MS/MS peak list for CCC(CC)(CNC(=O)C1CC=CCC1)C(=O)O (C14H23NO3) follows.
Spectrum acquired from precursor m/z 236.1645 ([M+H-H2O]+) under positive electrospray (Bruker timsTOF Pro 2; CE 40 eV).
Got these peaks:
 Peak m/z abundance
-------------------
   77.040         7
   79.054        33
   81.070       100
   83.086         9
   93.071         5
   95.086         4
  100.112        17
Collision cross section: 154.4
